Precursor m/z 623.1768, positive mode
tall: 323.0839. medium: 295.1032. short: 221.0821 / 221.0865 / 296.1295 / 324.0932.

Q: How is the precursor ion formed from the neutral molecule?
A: [2M+Na]+
Q: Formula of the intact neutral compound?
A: C13H17FN2O3S
Q: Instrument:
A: Bruker timsTOF Pro 2
Q: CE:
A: 20 eV
Q: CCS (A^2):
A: 234.9
